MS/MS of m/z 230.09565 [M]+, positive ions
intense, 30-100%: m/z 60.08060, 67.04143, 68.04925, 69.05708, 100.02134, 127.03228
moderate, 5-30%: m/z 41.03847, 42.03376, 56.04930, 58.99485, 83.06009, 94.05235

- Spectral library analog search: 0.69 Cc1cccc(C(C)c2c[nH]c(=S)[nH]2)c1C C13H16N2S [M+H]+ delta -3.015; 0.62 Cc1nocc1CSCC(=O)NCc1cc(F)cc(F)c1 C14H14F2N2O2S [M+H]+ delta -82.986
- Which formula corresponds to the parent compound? C9H16N3O2S+
- Assigned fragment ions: 127.03228 C5H7N2S+; 69.05708 C4H7N+; 68.04925 C4H6N+; 67.04143 C4H5N+; 60.08060 C3H10N+
- Fingerprint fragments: 60.08060 = protonated trimethylamine
- Identify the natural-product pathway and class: Alkaloids; Histidine alkaloids
- Groups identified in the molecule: carboxylic acid, quaternary ammonium, imidazole
- SMILES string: C[N+](C)(C)C(Cc1c[nH]c(=S)[nH]1)C(=O)O
- Compound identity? trimethyl-[(2S)-1-oxidanyl-1-oxidanylidene-3-(2-sulfanylidene-1,3-dihydroimidazol-4-yl)propan-2-yl]azanium
- Which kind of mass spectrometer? Orbitrap ID-X
- Energy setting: NCE 60
